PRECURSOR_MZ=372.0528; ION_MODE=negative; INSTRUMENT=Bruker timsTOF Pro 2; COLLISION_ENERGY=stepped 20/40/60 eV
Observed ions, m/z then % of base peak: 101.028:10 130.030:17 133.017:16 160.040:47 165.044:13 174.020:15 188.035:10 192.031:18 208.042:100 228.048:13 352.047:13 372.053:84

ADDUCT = [M-H]-
PRECURSOR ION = C16H13F3NO4S-
FRAGMENTS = 208.042 C10H7FNO3-; 160.040 C9H6NO2-; 130.030 C8H4NO-
FORMULA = C16H14F3NO4S
RDBE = 9
SMILES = COC(=O)c1ccc(NC(=O)Cc2ccsc2)c(OCC(F)(F)F)c1
NAME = methyl 4-[2-(thiophen-3-yl)acetamido]-3-(2,2,2-trifluoroethoxy)benzoate
